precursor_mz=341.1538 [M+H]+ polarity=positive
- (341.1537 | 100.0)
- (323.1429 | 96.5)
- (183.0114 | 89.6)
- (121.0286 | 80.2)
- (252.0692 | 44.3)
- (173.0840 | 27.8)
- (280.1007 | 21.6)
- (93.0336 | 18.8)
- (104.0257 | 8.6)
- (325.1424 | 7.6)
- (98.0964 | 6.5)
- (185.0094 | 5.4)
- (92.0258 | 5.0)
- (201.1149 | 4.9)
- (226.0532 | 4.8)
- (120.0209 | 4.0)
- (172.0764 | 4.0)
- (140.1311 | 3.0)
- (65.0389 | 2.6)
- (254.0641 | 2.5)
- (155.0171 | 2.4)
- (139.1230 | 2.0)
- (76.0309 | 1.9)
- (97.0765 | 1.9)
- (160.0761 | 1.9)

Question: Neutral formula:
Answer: C16H24N2O4S
Question: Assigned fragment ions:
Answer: 323.1429 C16H23N2O3S+; 280.1007 C14H18NO3S+; 252.0692 C12H14NO3S+; 183.0114 C8H7O3S+; 173.0840 C11H11NO+
Question: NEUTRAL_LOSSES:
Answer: H2O (water) to 323.1429
Question: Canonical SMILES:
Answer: CC(C)(O)CN1CCN(C(=O)c2ccc(S(C)(=O)=O)cc2)CC1
Question: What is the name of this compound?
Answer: 1-[4-(4-methanesulfonylbenzoyl)piperazin-1-yl]-2-methylpropan-2-ol
Question: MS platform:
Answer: Bruker timsTOF Pro 2
Question: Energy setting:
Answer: stepped 20/40/60 eV
Question: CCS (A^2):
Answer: 192.4
